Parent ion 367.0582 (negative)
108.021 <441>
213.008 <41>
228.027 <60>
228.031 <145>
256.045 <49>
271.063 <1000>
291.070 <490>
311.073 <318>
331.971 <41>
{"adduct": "[M+Cl]-", "formula": "C13H12F4N4O2", "smiles": "COc1ccc(C(NC(=O)Nc2cc[nH]n2)C(F)(F)F)cc1F", "instrument": "Bruker timsTOF Pro 2", "collision_energy": "20/40/60 eV combined", "ccs": "178.0"}
